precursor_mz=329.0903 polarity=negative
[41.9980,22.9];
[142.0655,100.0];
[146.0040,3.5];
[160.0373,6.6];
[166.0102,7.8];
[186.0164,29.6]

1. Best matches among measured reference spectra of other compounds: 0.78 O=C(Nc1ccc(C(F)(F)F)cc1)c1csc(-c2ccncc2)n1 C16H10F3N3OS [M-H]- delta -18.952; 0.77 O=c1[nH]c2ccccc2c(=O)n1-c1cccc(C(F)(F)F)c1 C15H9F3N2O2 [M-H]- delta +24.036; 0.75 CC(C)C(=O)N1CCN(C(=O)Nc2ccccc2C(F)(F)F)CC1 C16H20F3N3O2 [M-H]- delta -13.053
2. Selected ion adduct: [M-H]-
3. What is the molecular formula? C18H13F3N2O
4. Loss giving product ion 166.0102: C10H10FN
5. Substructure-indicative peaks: 41.9980 = cyanate
6. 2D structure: Cc1nc2ccccc2cc1C(=O)Nc1ccc(C(F)(F)F)cc1
7. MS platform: Orbitrap ID-X
8. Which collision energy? NCE 60%
